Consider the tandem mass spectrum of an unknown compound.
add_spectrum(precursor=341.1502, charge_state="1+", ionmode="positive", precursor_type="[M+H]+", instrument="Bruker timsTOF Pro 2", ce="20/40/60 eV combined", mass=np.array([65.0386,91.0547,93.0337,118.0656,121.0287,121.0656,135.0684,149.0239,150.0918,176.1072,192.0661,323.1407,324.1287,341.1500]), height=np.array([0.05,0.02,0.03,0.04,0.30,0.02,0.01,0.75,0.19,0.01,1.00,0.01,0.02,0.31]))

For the [M+H]+ case the neutral comes to 341.1502 - 1.0073 = 340.1429 Da.
Accurate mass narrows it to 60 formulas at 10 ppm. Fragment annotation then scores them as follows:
C12H20N8O2S -0.2 ppm, 99%
C16H21FN2O5 -1.5 ppm, 99%
C19H20N2O4 +1.8 ppm, 99%
Candidate C19H20N2O4 preferred (+1.8 ppm, RDBE 11); candidates such as C12H20N8O2S achieve the same coverage only with more heteroatom kinds.
Sub-formulas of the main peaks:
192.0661 C10H10NO3+, loss of C9H11NO
150.0918 C9H12NO+, loss of C10H9NO3
149.0239 C8H5O3+, loss of C11H16N2O
121.0287 C7H5O2+, loss of C12H16N2O2
118.0656 C8H8N+, loss of C11H13NO4
65.0386 C5H5+, loss of C14H16N2O4
With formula C19H20N2O4, the structure that explains the spectrum is COc1ccccc1C1CNCCN1C(=O)c1cccc(C(=O)O)c1.
Note: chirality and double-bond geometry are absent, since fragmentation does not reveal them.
